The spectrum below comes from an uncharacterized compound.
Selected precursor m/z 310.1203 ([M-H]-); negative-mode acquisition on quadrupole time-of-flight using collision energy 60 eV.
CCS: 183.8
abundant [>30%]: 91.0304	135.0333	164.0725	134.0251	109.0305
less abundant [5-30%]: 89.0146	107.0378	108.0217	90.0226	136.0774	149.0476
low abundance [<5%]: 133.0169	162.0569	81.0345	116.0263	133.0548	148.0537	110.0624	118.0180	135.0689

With [M-H]- as the ion type, we get M = 310.1203 + 1.0073 = 311.1276.
37 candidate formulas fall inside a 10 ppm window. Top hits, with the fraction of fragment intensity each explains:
C14H18FN3O4 -1.8 ppm, 100%
C17H17N3O3 +1.9 ppm, 100%
C12H18ClN7O +4.6 ppm, 100%
C11H18N7O2P +5.2 ppm, 100%
C10H14FN9O2 +6.8 ppm, 100%
Rather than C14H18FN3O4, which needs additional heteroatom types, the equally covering C17H17N3O3 is selected (+1.9 ppm, RDBE 11).
The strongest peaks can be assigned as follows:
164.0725 C9H10NO2-, loss of C8H6N2O
162.0569 C9H8NO2-, loss of C8H8N2O
136.0774 C8H10NO-, loss of C9H6N2O2
109.0305 C6H5O2-, loss of C11H11N3O
91.0304 C5H3N2-, loss of C12H13NO3
90.0226 C5H2N2-, loss of C12H14NO3
89.0146 C5HN2-, loss of C12H15NO3
Candidate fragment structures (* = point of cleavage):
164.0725 *NC(*)c1ccc2c(c1)OCCO2
162.0569 *NC(*)c1ccc2c(c1)OCCO2
91.0304 *c1ccc(C#N)[nH]1
90.0226 *c1ccc(C#N)[nH]1
So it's O1CCOc2cc(C(CC)NC(=O)c3ccc(C#N)[nH]3)ccc21, which fits C17H17N3O3.
Stereo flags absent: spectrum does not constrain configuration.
